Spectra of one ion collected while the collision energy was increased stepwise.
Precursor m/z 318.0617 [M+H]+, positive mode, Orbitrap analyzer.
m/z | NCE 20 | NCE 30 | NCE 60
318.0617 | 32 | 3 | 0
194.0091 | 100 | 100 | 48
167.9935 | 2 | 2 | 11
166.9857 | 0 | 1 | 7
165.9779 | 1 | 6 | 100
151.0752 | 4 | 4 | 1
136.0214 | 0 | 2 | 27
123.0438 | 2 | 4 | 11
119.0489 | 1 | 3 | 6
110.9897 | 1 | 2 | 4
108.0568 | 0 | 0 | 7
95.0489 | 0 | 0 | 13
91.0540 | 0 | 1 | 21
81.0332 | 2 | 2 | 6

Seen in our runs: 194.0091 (C9H8NS2+) tops the low-energy scan, 165.9779 (C7H4NS2+) tops the high-energy scan.
Q: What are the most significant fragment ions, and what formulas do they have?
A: 194.0091 C9H8NS2+; 167.9935 C7H6NS2+; 165.9779 C7H4NS2+; 136.0214 C7H6NS+; 123.0438 C7H7O2+; 95.0489 C6H7O+; 91.0540 C7H7+
Q: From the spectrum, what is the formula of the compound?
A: C16H15NO2S2
Q: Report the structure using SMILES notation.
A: COc1ccc(OCCSc2nc3ccccc3s2)cc1
